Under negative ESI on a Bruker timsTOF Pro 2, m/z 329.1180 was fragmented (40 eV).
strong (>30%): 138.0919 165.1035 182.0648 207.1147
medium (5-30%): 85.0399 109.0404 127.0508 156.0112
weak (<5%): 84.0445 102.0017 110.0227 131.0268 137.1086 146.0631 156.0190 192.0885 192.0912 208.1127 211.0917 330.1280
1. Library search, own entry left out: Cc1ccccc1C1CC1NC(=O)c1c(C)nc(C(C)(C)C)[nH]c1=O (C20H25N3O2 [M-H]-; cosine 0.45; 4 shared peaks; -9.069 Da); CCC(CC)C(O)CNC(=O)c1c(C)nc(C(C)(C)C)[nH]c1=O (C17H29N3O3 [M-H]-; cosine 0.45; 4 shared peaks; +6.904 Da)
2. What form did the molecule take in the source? [M-H]-
3. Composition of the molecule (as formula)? C14H22N2O5S
4. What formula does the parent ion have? C14H21N2O5S-
5. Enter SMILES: COCC1(C(=O)O)CCN(C(=O)C2CSCN2C(C)=O)CC1
